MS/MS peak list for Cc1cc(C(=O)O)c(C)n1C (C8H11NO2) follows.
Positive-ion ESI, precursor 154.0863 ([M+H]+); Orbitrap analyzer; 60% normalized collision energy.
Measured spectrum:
[41.0384, 0.049], [65.0382, 0.035], [67.0539, 0.053], [80.0491, 0.092] C5H6N+, [94.0648, 1.000] C6H8N+, [95.0726, 0.375] C6H9N+, [108.0804, 0.290] C7H10N+, [110.0961, 0.040] C7H12N+
